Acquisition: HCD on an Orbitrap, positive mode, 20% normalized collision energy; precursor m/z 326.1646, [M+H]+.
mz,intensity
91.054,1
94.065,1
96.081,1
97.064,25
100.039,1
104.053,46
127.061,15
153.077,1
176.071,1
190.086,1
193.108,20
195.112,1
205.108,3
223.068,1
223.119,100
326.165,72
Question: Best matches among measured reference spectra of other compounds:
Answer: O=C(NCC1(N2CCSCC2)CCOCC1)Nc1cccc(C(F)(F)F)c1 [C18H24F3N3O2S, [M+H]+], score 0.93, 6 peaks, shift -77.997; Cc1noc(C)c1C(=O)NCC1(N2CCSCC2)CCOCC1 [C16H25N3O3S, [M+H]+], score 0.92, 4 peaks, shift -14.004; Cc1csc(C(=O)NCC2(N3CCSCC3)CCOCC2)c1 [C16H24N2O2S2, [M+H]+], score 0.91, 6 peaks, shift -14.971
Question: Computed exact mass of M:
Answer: 325.1572
Question: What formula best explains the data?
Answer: C14H23N5O2S
